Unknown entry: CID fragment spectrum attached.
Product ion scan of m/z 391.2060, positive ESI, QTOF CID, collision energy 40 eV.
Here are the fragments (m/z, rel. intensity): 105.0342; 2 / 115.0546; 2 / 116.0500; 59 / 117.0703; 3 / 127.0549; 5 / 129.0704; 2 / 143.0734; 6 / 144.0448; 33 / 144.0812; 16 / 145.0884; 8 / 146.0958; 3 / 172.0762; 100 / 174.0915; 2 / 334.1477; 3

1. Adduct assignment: [M+H]+
2. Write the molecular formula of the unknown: C21H30N2O3S
3. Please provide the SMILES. O=C(NC1CC1)c1ccc(CN(C2CC2)S(=O)(=O)CC2CCCCC2)cc1
